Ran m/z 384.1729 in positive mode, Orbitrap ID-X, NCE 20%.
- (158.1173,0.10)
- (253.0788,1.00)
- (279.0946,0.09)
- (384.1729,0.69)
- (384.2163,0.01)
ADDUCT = [M+H]+
CANDIDATE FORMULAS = C13H21N9O5 (-2.5 ppm), C12H24F2N7O3P (+2.6 ppm), C21H25N3O2S (-2.9 ppm), C14H25N9S2 (-4.7 ppm); 44 CHNOPSFCl formulas within 5 ppm
FORMULA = C21H25N3O2S
RDBE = 11
CLASS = Benzothiazepines / Dibenzothiazepines
GROUPS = alcohol, tertiary amine, benzene ring, piperazine
NAME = quetiapine
SMILES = OCCOCCN1CCN(C2=Nc3ccccc3Sc3ccccc32)CC1
